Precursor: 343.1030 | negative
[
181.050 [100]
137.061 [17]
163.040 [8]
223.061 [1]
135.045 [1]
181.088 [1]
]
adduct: [M-H]-
candidate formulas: C9H21FN6O3S2 (+0.6 ppm), C10H25N4O3PS2 (-0.9 ppm), C21H22Cl2 (+1.2 ppm), C15H20O9 (-1.3 ppm), C11H17ClN8O3 (-2.7 ppm); 42 CHNOPSFCl formulas within 5 ppm
formula: C15H20O9
smiles: C1(CO)OC(Oc2c(O)cccc2CCC(=O)O)C(O)C(O)C1O
instrument: Orbitrap ID-X
collision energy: 30% (normalized)
